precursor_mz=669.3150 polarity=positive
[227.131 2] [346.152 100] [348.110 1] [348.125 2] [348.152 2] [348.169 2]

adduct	[2M+Na]+
neutral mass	323.1634
formula	C19H21N3O2
fragments	346.152 C19H21N3NaO2+
rdbe	11
instrument	Bruker timsTOF Pro 2
collision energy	40 eV
ccs	255.6
